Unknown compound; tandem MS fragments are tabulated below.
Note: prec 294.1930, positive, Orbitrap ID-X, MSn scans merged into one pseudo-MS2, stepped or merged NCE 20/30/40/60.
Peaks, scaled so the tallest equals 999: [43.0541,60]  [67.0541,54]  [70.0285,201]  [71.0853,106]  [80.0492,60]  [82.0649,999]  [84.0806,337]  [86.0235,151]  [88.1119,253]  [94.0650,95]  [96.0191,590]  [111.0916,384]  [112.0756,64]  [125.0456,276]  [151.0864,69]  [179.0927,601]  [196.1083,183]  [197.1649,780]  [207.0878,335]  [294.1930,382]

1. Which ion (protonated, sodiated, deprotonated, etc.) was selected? [M+H]+
2. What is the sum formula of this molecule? C14H23N5O2
3. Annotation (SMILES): CC(C)C(C)NC(=O)C1CCN(C(=O)c2cn[nH]n2)CC1
